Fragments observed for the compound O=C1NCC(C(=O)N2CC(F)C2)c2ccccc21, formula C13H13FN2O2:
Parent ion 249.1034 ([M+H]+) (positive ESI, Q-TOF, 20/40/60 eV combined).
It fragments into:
89.039	512
91.054	56
101.039	53
116.050	238
117.034	108
127.054	26
128.050	200
144.045	60
145.029	371
146.060	153
174.056	466
192.082	60
220.077	999
CCS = 153.6
